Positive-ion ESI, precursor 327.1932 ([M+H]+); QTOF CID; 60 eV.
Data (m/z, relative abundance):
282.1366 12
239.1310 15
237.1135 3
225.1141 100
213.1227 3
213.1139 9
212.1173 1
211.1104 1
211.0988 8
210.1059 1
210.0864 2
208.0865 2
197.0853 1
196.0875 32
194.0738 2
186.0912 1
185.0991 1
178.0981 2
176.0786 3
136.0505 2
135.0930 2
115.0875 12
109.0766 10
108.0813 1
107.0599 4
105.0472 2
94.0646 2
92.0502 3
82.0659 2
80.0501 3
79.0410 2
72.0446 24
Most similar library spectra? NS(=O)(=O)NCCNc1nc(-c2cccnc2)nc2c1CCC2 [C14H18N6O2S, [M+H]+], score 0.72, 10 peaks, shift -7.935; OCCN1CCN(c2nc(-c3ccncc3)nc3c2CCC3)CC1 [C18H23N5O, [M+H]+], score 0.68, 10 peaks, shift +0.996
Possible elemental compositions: C14H31O6P (+0.3 ppm), C17H22N6O (+1.3 ppm), C11H24F2N6O3 (-5.7 ppm); 33 CHNOPSFCl formulas within 10 ppm
Formula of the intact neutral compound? C17H22N6O
What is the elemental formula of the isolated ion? C17H23N6O+
Key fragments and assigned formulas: 282.1366 C15H16N5O+; 239.1310 C14H15N4+; 225.1141 C13H13N4+; 213.1139 C12H13N4+; 211.0988 C12H11N4+; 196.0875 C12H10N3+; 115.0875 C5H11N2O+; 72.0446 C3H6NO+
Functional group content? urea, pyridine, pyrimidine
Compound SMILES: CN(C)C(=O)NCCNc1nc(-c2ccncc2)nc2c1CCC2
